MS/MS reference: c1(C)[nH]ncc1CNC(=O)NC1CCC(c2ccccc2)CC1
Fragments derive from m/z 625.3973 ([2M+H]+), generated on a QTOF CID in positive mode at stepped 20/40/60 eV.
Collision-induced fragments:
INTENSE: 313.2021
MODERATE: 83.0613	95.0609
FAINT: 174.1269	219.1503
CCS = 256.2
